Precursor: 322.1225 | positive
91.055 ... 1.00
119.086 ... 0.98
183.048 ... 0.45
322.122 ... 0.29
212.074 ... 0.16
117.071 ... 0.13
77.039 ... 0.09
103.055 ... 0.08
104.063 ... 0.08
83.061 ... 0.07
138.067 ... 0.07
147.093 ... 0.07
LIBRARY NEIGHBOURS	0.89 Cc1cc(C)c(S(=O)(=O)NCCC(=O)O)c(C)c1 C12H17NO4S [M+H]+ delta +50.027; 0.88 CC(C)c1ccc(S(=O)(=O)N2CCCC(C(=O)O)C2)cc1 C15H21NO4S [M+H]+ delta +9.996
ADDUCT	[M+H]+
CANDIDATE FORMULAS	C11H22ClF2NO5 (-0.7 ppm), C15H19N3O3S (+1.6 ppm), C8H19F3N5O3P (-7.9 ppm), C10H17F2N7OS (-9.7 ppm); 51 CHNOPSFCl formulas within 10 ppm
FORMULA	C15H19N3O3S
SMILES	CC(C)c1cccc(S(=O)(=O)NCc2nc(C3CC3)no2)c1
INSTRUMENT	Bruker timsTOF Pro 2
COLLISION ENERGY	stepped 20/40/60 eV
CCS	179.3
